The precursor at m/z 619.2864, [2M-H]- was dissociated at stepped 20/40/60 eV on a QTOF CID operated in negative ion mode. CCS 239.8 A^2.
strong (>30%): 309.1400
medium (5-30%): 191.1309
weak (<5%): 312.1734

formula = C14H22N4O2S
precursor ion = C28H43N8O4S2-
fragments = 191.1309 C10H15N4-
smiles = Cc1n[nH]c(C2CN(S(=O)(=O)C3(C)CC3)CC2C2CC2)n1
name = 5-[(3S,4S)-4-cyclopropyl-1-[(1-methylcyclopropyl)sulfonyl]pyrrolidin-3-yl]-3-methyl-1H-1,2,4-triazole
